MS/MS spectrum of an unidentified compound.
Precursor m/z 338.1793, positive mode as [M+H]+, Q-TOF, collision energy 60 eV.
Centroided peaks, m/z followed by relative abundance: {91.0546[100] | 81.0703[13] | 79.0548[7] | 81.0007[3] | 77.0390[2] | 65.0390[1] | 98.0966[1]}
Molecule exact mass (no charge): 337.1712
Which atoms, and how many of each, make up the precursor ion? C18H28NO3S+
Peak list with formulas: 91.0546 C7H7+, 81.0703 C6H9+, 79.0548 C6H7+
Deduce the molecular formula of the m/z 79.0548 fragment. C6H7+
Which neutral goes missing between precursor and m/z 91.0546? C11H21NO3S
Which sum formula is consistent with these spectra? C18H27NO3S
Which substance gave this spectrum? N-(3-methanesulfonylcyclohexyl)-2-phenylpentanamide
2D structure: CCCC(C(=O)NC1CCCC(S(C)(=O)=O)C1)c1ccccc1
